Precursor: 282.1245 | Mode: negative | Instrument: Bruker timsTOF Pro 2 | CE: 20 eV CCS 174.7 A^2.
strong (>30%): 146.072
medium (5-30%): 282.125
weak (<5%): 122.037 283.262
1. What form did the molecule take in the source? [M-H]-
2. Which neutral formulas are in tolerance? C16H17N3O2 (-1.1 ppm), C7H19FN7O2P (-1.5 ppm), C14H22NO3P (-6.9 ppm), C8H18FN5O5 (+9.1 ppm); 22 CHNOPSFCl formulas within 10 ppm
3. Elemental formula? C16H17N3O2
4. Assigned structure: COc1ccc(CN(C)c2nc(C)ccc2C#N)cc1O
